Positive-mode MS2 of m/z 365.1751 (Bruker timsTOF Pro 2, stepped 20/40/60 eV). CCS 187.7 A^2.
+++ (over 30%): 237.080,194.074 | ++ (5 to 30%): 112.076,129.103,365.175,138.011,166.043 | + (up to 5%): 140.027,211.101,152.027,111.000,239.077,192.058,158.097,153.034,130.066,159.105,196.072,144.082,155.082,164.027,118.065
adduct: [M+H]+
formula: C18H25ClN4O2
smiles: O=C(NCCNC(=O)C1CC1)NC1CCCN(c2ccccc2Cl)C1
